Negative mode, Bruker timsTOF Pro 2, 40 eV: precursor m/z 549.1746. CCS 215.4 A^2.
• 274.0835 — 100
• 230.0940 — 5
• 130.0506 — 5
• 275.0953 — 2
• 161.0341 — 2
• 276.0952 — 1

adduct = [2M-H]-
formula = C13H13N3O4
fragments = 274.0835 C13H12N3O4-; 230.0940 C12H12N3O2-; 130.0506 C5H8NO3-
smiles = O=C(O)C1CN(C(=O)c2cnn3ccccc23)CCO1
